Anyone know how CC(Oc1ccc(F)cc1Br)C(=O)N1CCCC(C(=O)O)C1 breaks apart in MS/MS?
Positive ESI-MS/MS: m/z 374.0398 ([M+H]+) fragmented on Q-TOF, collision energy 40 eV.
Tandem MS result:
**medium** 138.0919 [C8H12NO+]
**strong** 140.1077 [C8H14NO+]; 128.0711 [C6H10NO2+]; 216.9662 [C8H7BrFO+]; 138.0484 [C8H7FO+]; 112.0765 [C6H10NO+]; 84.0814 [C5H10N+]; 156.1025 [C8H14NO2+]
